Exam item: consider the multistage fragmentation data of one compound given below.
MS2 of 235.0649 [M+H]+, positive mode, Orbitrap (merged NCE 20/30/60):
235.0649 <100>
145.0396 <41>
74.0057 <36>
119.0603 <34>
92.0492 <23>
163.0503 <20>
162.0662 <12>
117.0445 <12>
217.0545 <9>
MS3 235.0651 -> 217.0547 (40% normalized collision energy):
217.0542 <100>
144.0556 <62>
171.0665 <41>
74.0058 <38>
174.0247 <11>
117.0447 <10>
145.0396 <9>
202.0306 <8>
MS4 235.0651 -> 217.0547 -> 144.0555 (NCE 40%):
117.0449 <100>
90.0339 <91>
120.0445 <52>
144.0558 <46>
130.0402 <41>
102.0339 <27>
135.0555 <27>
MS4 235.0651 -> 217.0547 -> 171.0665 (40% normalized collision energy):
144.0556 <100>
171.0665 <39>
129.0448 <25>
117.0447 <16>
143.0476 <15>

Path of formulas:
C10H11N4OS+ -(H2O)-> C10H9N4S+ -(C2H3NS)-> C8H6N3+
C10H11N4OS+ -(H2O)-> C10H9N4S+ -(CH2S)-> C9H7N4+
FORMULA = C10H10N4OS
SMILES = CSc1nc(=O)c(-c2ccccc2N)n[nH]1
